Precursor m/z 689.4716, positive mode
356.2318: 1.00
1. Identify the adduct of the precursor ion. [2M+Na]+
2. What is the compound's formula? C19H31N3O2
3. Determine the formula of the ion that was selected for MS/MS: C38H62N6NaO4+
4. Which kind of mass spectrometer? Bruker timsTOF Pro 2
5. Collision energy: 20 eV
6. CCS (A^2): 261.2
